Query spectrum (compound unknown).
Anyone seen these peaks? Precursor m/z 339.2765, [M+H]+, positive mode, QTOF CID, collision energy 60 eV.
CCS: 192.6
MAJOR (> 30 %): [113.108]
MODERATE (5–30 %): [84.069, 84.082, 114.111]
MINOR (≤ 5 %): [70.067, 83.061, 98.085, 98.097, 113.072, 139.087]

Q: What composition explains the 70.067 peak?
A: C4H8N+
Q: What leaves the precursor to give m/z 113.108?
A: C12H22N2O2
Q: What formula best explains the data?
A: C18H34N4O2
Q: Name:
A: 4-[1-(azepan-1-yl)-1-oxopropan-2-yl]-N-tert-butylpiperazine-1-carboxamide
Q: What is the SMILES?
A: CC(C(=O)N1CCCCCC1)N1CCN(C(=O)NC(C)(C)C)CC1
